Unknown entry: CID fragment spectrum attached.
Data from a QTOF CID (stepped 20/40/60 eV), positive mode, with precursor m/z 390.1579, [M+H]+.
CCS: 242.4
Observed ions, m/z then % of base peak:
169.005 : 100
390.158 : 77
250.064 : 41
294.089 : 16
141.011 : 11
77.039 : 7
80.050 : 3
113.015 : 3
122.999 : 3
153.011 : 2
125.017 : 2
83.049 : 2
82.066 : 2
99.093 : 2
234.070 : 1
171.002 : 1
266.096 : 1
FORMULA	C20H24ClN3O3
NAME	4-chloro-3-({4-[(3-cyclobutyl-1,2,4-oxadiazol-5-yl)methyl]piperidin-1-yl}methyl)benzoic acid
SMILES	c1(CN2CCC(Cc3nc(C4CCC4)no3)CC2)cc(C(=O)O)ccc1Cl
